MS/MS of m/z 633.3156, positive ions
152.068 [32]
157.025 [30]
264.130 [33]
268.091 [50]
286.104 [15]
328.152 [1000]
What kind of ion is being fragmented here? [2M+Na]+. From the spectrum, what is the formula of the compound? C17H23NO4. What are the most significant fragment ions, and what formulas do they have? 328.152 C17H23NNaO4+; 152.068 C6H11NNaO2+. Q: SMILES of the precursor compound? CC(C)Oc1ccccc1CC(=O)N1CCC(C)(C(=O)O)C1. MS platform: Bruker timsTOF Pro 2. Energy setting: 60 eV. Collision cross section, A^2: 234.7.
